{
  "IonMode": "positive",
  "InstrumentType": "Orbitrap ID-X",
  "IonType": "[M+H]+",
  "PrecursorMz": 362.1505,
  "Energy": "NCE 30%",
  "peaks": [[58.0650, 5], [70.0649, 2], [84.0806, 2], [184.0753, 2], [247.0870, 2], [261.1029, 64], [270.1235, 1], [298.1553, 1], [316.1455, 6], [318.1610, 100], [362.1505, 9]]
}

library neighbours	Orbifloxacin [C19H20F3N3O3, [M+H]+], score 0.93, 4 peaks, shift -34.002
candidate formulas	C14H19N9OS (-0.3 ppm), C18H20FN3O4 (-1.6 ppm), C13H29ClNO6P (+3.1 ppm), C11H26ClFN5O3P (-3.8 ppm); 40 CHNOPSFCl formulas within 5 ppm
formula	C18H20FN3O4
neutral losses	CO2 (carbon dioxide) to 318.1610; CH2O2 (formic acid (or H2O + CO)) to 316.1455
smiles	CC1COc2c(N3CCN(C)CC3)c(F)cc3c(=O)c(C(=O)O)cn1c23
name	Levofloxacin
reported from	Streptomyces hygroscopicus
